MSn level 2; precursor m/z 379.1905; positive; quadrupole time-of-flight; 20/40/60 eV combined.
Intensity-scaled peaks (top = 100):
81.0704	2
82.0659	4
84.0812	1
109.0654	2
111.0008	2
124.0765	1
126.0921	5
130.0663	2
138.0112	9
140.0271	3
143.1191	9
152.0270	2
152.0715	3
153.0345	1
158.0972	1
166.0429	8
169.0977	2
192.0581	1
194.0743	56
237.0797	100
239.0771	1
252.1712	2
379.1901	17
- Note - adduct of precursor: [M+H]+
- Provide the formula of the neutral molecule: C19H27ClN4O2
- Structure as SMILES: NC(=O)CC1CCN(C(=O)NC2CCCN(c3ccccc3Cl)C2)CC1
